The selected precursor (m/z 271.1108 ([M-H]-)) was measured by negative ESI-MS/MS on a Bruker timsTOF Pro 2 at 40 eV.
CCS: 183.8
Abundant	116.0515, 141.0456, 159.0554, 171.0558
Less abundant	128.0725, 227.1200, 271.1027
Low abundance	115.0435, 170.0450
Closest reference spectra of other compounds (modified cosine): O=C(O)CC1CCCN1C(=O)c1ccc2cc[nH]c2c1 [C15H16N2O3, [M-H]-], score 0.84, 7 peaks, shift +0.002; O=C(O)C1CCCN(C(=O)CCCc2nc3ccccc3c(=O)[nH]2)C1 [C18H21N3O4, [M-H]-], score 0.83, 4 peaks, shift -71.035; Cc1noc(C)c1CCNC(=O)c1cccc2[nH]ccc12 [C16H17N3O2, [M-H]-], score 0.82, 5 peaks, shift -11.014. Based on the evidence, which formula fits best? C15H16N2O3. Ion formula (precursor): C15H15N2O3-. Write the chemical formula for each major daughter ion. 227.1200 C14H15N2O-; 171.0558 C10H7N2O-; 141.0456 C9H5N2-; 128.0725 C6H10NO2-; 116.0515 C8H6N-; 115.0435 C8H5N-. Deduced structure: CC1(C(=O)O)CCN(C(=O)c2ccc3[nH]ccc3c2)C1. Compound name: 1-(1H-indole-5-carbonyl)-3-methylpyrrolidine-3-carboxylic acid.
